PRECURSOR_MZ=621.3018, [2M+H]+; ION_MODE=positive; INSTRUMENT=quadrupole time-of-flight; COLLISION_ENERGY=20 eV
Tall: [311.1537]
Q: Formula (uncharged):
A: C14H22N4O2S
Q: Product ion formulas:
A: 311.1537 C14H23N4O2S+
